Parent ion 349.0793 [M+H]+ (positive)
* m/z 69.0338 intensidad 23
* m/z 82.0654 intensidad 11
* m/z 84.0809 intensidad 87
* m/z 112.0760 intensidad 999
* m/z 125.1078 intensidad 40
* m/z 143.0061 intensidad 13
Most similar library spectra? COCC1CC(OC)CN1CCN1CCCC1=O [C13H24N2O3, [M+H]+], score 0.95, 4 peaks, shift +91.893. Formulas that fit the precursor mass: C9H15F3N4O5S (+1.4 ppm), C14H18ClFN2O3S (+2.7 ppm), C15H10F6N2O (+6.6 ppm); 119 CHNOPSFCl formulas within 10 ppm. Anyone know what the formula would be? C14H18ClFN2O3S. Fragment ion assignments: 125.1078 C7H13N2+, 112.0760 C6H10NO+, 84.0809 C5H10N+. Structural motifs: lactam, sulfonamide, benzene ring, aryl fluoride, aryl chloride. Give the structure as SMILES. Cc1cc(S(=O)(=O)N(C)CCN2CCCC2=O)c(Cl)cc1F. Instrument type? Bruker timsTOF Pro 2. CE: 40 eV. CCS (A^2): 171.8.
